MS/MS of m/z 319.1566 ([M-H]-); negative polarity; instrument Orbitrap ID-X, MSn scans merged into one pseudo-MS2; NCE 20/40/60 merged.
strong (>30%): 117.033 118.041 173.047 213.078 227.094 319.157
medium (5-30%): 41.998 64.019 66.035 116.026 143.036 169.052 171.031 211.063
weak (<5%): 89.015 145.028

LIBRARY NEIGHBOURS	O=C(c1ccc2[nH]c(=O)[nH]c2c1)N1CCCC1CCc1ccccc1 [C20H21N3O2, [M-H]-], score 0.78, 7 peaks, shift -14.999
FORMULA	C19H20N4O
DIAGNOSTIC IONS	41.998 = cyanate
SMILES	N1(C(=O)c2cnc3nc[nH]c3c2)CCC(c2ccccc2)C(C)C1
NAME	1-{3H-imidazo[4,5-b]pyridine-6-carbonyl}-3-methyl-4-phenylpiperidine
